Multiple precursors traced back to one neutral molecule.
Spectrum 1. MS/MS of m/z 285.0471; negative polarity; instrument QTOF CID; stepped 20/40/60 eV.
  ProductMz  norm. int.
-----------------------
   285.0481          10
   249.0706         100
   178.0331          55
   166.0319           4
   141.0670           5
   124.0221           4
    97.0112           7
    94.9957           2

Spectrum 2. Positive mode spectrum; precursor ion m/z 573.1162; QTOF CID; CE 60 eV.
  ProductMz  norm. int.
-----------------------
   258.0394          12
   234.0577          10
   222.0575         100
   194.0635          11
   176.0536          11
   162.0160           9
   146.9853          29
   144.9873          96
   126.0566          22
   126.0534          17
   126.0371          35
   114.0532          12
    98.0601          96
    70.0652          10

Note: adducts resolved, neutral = 286.0544 from 285.0471 as [M-H]-; 286.0545 from 573.1162 as [2M+H]+.
formula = C12H15ClN2O2S
fragments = from the [M-H]- precursor, 249.0706 C12H13N2O2S-, 178.0331 C9H8NOS-, 166.0319 C8H8NOS-, 141.0670 C6H9N2O2-, 97.0112 C5H5S-
smiles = O=C1CCC(C(=O)NCCc2ccc(Cl)s2)CN1
name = N-[2-(5-chlorothiophen-2-yl)ethyl]-6-oxopiperidine-3-carboxamide
